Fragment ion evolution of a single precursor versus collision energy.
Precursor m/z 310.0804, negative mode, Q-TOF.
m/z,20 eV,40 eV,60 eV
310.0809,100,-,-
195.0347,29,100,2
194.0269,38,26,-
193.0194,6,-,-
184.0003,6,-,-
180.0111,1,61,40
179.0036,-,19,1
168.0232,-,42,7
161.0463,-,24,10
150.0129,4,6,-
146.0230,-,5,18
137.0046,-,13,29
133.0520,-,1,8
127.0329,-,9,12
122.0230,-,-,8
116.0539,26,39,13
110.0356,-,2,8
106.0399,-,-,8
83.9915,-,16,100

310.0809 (C12H16N5OS2-) rules the low-energy spectrum, and 83.9915 (C3H2NS-) rules the high-energy one.
1. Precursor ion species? [M-H]-
2. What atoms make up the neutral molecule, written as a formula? C12H17N5OS2
3. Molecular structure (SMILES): c1csc(CN(C)C(=O)Nc2nnc(C(C)(C)C)s2)n1
